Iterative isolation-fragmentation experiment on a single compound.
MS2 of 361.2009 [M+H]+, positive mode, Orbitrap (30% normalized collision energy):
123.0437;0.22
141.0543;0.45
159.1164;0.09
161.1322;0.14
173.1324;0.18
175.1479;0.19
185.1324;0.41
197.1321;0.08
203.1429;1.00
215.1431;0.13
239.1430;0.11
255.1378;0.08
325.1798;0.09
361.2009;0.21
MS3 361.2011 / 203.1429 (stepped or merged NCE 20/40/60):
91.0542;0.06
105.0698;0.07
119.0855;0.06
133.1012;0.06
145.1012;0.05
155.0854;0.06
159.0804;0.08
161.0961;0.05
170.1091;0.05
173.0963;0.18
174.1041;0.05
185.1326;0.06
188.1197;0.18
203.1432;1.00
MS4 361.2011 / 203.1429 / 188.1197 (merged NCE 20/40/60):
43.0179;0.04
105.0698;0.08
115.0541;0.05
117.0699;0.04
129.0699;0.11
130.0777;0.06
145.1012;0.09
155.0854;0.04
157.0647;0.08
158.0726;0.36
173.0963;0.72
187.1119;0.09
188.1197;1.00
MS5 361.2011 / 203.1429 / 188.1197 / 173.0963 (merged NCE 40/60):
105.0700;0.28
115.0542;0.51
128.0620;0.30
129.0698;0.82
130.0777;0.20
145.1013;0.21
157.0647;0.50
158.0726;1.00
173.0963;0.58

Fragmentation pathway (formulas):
C21H29O5+, minus C7H10O4 gives C14H19O+, minus CH3 gives C13H16O+, minus CH3 gives C12H13O+
{"formula": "C21H28O5", "smiles": "CC1CC(=O)C2=C(O1)OC1(C)CCC3C(C)(C)C4OC4C(=O)C3(C)C1C2"}
